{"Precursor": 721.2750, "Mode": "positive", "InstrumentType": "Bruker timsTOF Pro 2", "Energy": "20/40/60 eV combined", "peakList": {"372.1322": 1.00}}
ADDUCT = [2M+Na]+
FORMULA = C20H19N3O3
PRECURSOR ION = C40H38N6NaO6+
